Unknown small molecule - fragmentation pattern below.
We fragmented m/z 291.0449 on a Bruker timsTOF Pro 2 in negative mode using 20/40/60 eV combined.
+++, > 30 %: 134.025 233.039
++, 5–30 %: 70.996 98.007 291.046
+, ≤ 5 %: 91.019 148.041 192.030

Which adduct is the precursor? [M-H]-. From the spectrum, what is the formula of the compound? C13H12N2O4S. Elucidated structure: Cc1ncsc1C(=O)Nc1cccc(OCC(=O)O)c1.
